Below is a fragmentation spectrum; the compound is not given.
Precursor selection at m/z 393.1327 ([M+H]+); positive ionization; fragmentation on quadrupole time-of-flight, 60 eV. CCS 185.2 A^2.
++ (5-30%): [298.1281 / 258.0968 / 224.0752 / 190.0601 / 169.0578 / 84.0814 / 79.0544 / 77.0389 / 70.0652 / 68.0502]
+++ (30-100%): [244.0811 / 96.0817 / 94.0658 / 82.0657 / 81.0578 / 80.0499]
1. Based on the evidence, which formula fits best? C14H19F3N6O2S
2. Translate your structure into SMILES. Cc1c(N2CCC(CS(N)(=O)=O)CC2)nn2c(C(F)(F)F)nnc2c1C
3. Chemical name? {1-[7,8-dimethyl-3-(trifluoromethyl)-[1,2,4]triazolo[4,3-b]pyridazin-6-yl]piperidin-4-yl}methanesulfonamide
